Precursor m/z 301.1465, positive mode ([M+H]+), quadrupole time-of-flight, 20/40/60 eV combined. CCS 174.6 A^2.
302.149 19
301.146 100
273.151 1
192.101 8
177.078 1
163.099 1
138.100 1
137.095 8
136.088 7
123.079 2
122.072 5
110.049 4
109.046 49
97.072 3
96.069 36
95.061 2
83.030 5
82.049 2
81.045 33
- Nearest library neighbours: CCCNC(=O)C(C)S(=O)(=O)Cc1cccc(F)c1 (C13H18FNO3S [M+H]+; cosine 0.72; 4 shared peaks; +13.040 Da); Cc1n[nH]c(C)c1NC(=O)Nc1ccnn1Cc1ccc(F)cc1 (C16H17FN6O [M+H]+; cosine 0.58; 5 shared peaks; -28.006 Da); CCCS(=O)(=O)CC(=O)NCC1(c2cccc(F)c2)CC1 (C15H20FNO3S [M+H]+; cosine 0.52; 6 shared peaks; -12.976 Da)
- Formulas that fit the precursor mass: C16H17FN4O (+1.9 ppm), C12H22F2O6 (+2.6 ppm), C17H26Cl2 (-6.4 ppm), C9H14F2N10 (+7.1 ppm), C12H23ClF2N2O2 (-8.0 ppm); 33 CHNOPSFCl formulas within 10 ppm
- What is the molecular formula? C16H17FN4O
- Assign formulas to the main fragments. 109.046 C7H6F+, 96.069 C5H8N2+, 81.045 C4H5N2+
- Deduced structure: C#CCN(Cc1ccc(F)cc1)C(=O)Nc1cc(C)nn1C
- Known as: 3-(1,3-dimethyl-1H-pyrazol-5-yl)-1-[(4-fluorophenyl)methyl]-1-(prop-2-yn-1-yl)urea
